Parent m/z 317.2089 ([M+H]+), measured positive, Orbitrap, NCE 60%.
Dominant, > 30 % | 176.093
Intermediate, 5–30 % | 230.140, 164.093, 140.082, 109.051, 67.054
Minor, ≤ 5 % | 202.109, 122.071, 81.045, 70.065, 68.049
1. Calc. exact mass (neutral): 316.2012
2. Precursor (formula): C16H25N6O+
3. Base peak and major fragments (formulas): 230.140 C12H16N5+, 176.093 C8H10N5+, 67.054 C5H7+
4. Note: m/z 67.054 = C5H7+
5. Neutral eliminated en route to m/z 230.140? C4H9NO
6. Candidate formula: C16H24N6O
7. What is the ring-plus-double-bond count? 8
8. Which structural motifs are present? alcohol, tertiary amine, aniline nitrogen, piperidine, pyrrolidine, pyrimidine
9. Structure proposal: Cc1nc2ncnn2c(N2CCC(N3CCC(O)C3)CC2)c1C
